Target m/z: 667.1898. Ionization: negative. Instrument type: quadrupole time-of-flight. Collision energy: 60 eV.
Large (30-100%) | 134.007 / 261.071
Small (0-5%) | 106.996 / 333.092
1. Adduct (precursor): [2M-H]-
2. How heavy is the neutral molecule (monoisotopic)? 334.0987
3. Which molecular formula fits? C16H18N2O4S
4. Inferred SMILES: O=C(O)CCN(C(=O)c1cccc2scnc12)C1CCOCC1
